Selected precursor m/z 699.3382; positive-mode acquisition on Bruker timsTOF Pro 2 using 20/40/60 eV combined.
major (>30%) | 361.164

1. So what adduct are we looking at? [2M+Na]+
2. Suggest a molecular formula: C19H22N4O2
3. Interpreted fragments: 361.164 C19H22N4NaO2+
